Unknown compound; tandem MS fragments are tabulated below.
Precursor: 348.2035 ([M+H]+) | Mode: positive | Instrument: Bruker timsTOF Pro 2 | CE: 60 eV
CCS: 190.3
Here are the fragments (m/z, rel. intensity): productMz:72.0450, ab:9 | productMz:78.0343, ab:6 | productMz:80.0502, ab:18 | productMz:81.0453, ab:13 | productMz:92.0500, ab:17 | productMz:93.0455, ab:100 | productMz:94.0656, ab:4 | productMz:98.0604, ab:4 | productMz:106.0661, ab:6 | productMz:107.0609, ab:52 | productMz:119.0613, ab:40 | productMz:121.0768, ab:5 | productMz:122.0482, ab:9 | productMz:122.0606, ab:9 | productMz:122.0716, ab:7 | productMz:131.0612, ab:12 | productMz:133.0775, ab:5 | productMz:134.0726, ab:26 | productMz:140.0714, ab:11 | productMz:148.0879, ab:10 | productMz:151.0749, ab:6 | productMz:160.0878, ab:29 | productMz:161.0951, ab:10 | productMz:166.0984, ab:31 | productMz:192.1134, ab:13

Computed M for [M+H]+: 348.2035 - 1.0073 = 347.1962
Within 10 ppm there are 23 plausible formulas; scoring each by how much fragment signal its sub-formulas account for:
C17H25N5O3 +1.4 ppm, 100%
C11H26N9O2P +4.4 ppm, 91%
C15H22FN9 -5.8 ppm, 96%
C15H24F3N5O +8.4 ppm, 91%
m/z 140.0714 unexplained by C15H22FN9; explained by C17H25N5O3 as C7H10NO2+.
The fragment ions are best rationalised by C17H25N5O3 (delta +1.4 ppm, RDBE 8).
Working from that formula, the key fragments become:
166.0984 C8H12N3O+, loss of C9H14N2O2
160.0878 C9H10N3+, loss of C8H16N2O3
119.0613 C7H7N2+, loss of C10H19N3O3
107.0609 C6H7N2+, loss of C11H19N3O3
93.0455 C5H5N2+, loss of C12H21N3O3
Structural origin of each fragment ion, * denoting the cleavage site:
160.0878 *Cc1nc(C)cc(N2CC(*)C2)n1
107.0609 *Cc1nc(*)cc(C)n1
93.0455 *c1cc(C)nc(*)n1
Spectrum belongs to 1-{1-[2-(methoxymethyl)-6-methylpyrimidin-4-yl]azetidin-3-yl}-N,N-dimethyl-5-oxopyrrolidine-3-carboxamide (C17H25N5O3); structure given as C1(C(=O)N(C)C)CC(=O)N(C2CN(c3cc(C)nc(COC)n3)C2)C1.
